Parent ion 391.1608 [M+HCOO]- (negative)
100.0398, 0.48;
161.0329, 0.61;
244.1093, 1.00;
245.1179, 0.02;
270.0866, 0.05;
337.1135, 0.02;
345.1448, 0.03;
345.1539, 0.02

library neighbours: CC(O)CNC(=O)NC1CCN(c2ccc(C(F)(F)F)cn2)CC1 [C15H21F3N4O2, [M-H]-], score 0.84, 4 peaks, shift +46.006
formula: C15H21F3N4O2
rdbe: 6
groups: alcohol, urea, pyridine, piperidine, trifluoromethyl
smiles: CC(CO)NC(=O)NC1CCN(c2ccc(C(F)(F)F)cn2)CC1
instrument: Bruker timsTOF Pro 2
collision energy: 40 eV
ccs: 193.9
